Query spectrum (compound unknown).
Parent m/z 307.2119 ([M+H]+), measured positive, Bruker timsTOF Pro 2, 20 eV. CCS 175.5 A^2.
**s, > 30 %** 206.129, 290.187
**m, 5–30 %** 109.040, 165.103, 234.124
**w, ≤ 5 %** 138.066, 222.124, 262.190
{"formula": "C16H26N4O2", "smiles": "Cc1cc(C(=O)N(CC(N)=O)C2CCCC2)nn1C(C)(C)C"}
